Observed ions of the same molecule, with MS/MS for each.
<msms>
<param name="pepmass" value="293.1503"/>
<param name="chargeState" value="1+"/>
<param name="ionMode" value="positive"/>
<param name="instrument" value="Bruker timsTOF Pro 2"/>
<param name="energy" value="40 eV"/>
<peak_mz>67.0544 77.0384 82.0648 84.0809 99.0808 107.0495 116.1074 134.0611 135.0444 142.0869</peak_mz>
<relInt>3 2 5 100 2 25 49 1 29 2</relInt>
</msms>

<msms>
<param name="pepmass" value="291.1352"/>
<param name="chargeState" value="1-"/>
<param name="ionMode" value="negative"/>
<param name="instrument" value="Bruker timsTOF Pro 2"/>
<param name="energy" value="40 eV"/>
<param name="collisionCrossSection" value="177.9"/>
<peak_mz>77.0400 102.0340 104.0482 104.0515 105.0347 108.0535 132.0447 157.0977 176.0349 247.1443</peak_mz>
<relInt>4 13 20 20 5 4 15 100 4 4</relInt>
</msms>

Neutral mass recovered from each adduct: 292.1430 from 293.1503 as [M+H]+, 292.1425 from 291.1352 as [M-H]-.
Neutral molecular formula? C15H20N2O4. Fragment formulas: from the [M+H]+ precursor, 135.0444 C8H7O2+; 116.1074 C6H14NO+; 107.0495 C7H7O+; 84.0809 C5H10N+; 82.0648 C5H8N+. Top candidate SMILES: COCC1CCN(C(=O)NCc2ccc(C(=O)O)cc2)C1. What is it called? 4-({[3-(methoxymethyl)pyrrolidine-1-carbonyl]amino}methyl)benzoic acid.
